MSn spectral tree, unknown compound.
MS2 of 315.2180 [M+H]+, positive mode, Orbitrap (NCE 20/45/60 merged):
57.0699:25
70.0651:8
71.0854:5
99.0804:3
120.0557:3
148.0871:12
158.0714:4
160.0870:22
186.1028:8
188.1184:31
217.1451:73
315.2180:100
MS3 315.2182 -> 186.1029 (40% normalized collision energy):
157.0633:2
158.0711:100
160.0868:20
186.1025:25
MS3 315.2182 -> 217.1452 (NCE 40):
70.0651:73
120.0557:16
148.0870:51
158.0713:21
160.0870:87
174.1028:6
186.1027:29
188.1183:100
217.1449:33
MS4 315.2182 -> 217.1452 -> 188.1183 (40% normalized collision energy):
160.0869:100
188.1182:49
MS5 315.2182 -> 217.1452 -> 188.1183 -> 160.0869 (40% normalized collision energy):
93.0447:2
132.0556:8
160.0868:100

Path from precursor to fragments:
C18H27N4O+ -(C7H15NO)-> C11H12N3+
C18H27N4O+ -(C6H10O)-> C12H17N4+ -(CH3N)-> C11H14N3+ -(C2H4)-> C9H10N3+
1. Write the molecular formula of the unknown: C18H26N4O
2. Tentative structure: c12cccnc1n(CC)c(C1CCN(C(=O)CC(C)(C)C)C1)n2
3. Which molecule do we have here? 1-(3-{3-ETHYL-3H-IMIDAZO[4,5-B]PYRIDIN-2-YL}PYRROLIDIN-1-YL)-3,3-DIMETHYLBUTAN-1-ONE
